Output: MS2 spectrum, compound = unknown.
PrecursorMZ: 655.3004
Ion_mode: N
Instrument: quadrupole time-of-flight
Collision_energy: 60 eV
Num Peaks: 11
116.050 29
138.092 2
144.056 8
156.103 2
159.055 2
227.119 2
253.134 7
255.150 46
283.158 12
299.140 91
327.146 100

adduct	[2M-H]-
formula	C17H20N4O3
smiles	C1CCC(CCC(=O)O)CN1C(=O)c1ccc(-n2ccnn2)cc1
